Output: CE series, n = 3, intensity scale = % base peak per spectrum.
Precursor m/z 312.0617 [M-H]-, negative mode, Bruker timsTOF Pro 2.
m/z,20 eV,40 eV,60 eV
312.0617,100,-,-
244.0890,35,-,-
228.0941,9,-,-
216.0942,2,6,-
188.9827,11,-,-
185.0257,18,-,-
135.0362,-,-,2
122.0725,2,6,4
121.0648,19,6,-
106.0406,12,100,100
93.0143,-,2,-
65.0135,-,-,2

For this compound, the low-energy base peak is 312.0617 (C13H12F2N3O2S-) and the high-energy base peak is 106.0406 (C5H4N3-).
What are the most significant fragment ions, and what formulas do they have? 188.9827 C7H3F2O2S-, 106.0406 C5H4N3-. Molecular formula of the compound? C13H13F2N3O2S. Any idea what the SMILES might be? S(=O)(=O)(Cc1ccc(F)cc1F)Nc1nc(C)cc(C)n1. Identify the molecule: 1-(2,4-difluorophenyl)-N-(4,6-dimethylpyrimidin-2-yl)methanesulfonamide.
